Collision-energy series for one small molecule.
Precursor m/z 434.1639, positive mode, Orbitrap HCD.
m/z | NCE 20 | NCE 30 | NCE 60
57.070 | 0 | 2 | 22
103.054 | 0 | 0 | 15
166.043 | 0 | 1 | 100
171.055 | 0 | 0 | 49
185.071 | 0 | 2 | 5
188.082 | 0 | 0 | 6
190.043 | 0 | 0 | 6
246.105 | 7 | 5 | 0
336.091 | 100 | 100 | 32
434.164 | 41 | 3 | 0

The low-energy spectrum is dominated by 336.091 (C17H14N5OS+), the high-energy spectrum by 166.043 (C7H8N3S+).
PRECURSOR_TYPE: [M+H]+. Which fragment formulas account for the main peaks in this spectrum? 336.091 C17H14N5OS+; 171.055 C10H7N2O+; 166.043 C7H8N3S+; 57.070 C4H9+. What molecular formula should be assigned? C23H23N5O2S. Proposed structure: CC(C)(C)CC(=O)Nc1cc(-c2cccs2)nn1-c1nc(=O)cc(-c2ccccc2)[nH]1.
